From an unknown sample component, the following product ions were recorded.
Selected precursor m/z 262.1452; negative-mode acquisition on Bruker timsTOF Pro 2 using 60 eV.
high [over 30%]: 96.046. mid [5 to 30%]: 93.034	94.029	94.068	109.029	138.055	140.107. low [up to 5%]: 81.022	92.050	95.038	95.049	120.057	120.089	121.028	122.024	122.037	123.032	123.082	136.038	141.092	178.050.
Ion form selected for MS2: [M-H]-
Formula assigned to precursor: C15H20NO3-
Propose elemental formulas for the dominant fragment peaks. 140.107 C8H14NO-; 138.055 C7H8NO2-; 109.029 C6H5O2-; 96.046 C5H6NO-; 93.034 C6H5O-
Formula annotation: C15H21NO3
Unsaturation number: 6
Moieties: amide; phenol; benzene ring
Resolved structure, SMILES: c1c(O)cc(O)cc1CNC(=O)CC1CCCCC1
